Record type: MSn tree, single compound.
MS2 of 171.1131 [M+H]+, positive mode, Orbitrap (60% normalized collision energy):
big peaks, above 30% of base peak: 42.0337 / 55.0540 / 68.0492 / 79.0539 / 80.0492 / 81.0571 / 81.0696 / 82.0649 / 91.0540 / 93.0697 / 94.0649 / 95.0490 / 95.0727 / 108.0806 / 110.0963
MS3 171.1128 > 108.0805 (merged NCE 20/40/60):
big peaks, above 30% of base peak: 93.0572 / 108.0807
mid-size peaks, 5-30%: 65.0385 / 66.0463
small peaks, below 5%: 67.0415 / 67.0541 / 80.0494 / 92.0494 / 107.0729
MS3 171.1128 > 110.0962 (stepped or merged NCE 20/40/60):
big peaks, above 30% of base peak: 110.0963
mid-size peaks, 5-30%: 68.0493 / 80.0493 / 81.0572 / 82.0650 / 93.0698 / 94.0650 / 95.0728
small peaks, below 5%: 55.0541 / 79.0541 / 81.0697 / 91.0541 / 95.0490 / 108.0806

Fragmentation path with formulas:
C8H15N2O2+ -(CH5NO2)-> C7H10N+
C8H15N2O2+ -(CH3NO2)-> C7H12N+
- Which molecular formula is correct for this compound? C8H14N2O2
- Compound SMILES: NC1(C(=O)O)CN2CCC1CC2
